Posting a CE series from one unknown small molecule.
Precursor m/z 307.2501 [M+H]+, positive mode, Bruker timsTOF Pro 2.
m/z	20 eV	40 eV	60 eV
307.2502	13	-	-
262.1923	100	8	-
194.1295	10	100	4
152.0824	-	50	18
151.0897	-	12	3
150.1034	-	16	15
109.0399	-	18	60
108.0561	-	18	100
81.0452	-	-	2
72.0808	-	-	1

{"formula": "C17H30N4O", "smiles": "Cc1cc(C(=O)N(CCN(C)C)C2CCCC2)nn1C(C)C"}
